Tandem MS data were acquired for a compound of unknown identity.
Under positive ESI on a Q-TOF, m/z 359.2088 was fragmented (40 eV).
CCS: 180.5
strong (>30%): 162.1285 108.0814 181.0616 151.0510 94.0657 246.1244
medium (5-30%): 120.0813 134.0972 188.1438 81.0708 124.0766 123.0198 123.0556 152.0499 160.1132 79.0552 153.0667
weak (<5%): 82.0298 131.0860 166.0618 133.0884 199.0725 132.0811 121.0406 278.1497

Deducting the [M+H]+ adduct from the precursor gives 359.2088 - 1.0073 = 358.2015 Da.
My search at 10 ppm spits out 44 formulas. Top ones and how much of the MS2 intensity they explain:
C19H26N4O3 +2.9 ppm, 99%
C14H27ClN8O +5.3 ppm, 98%
C13H27N8O2P +5.8 ppm, 98%
Tie-break: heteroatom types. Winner C19H26N4O3 (+2.9 ppm, RDBE 9); runner-up C14H27ClN8O needs more element kinds.
Explaining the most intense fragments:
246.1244 C13H16N3O2+, loss of C6H11NO
181.0616 C8H9N2O3+, loss of C11H18N2
162.1285 C11H16N+, loss of C8H11N3O3
151.0510 C7H7N2O2+, loss of C12H20N2O
120.0813 C8H10N+, loss of C11H17N3O3
108.0814 C7H10N+, loss of C12H17N3O3
94.0657 C6H8N+, loss of C13H19N3O3
Name: 2-(2-methoxyethyl)-6-[2-(1-methyl-1H-pyrrol-2-yl)azepane-1-carbonyl]-2,3-dihydropyridazin-3-one; Formula: C19H26N4O3; SMILES: COCCn1nc(C(=O)N2CCCCCC2c2cccn2C)ccc1=O
